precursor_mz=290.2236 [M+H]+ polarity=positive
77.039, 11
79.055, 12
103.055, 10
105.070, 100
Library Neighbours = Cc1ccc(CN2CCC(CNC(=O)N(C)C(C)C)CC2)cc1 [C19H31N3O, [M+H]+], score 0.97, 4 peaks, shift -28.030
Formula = C17H27N3O
Fragments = 105.070 C8H9+, 103.055 C8H7+, 79.055 C6H7+, 77.039 C6H5+
Smiles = Cc1ccc(CC(=O)NCC(C)N2CCN(C)CC2)cc1
Instrument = Bruker timsTOF Pro 2
Collision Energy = 60 eV
Ccs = 173.8
